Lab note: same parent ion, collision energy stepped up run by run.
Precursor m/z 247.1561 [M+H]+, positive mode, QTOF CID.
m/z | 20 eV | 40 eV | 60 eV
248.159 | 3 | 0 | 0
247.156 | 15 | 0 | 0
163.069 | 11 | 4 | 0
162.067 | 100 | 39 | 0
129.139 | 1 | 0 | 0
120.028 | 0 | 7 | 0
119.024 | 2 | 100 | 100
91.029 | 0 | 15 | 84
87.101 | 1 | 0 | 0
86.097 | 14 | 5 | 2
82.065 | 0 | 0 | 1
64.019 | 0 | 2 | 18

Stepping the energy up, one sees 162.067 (C8H8N3O+) lose its lead to 119.024 (C6H3N2O+).
Assign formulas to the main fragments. 162.067 C8H8N3O+; 119.024 C6H3N2O+; 91.029 C5H3N2+; 86.097 C5H12N+; 64.019 C4H2N+
Assigned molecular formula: C13H18N4O
Which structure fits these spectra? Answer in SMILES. CCN(CCNC(=O)c1cc(C#N)c[nH]1)C1CC1
